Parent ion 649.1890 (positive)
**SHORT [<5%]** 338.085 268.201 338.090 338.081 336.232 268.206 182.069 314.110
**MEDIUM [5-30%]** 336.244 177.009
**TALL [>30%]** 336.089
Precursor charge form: [2M+Na]+
What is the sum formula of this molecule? C15H15N5OS
Exercise: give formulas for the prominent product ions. 336.089 C15H15N5NaOS+, 177.009 C6H6N2NaOS+
Structural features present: thioether; benzene ring; pyrimidine
Please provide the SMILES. S(Cc1nc(C)cc(O)n1)c1nnc(-c2ccccc2)n1C
What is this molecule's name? 6-methyl-2-{[(4-methyl-5-phenyl-4H-1,2,4-triazol-3-yl)sulfanyl]methyl}pyrimidin-4-ol
Instrument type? Bruker timsTOF Pro 2
Energy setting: 40 eV
CCS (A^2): 244.4
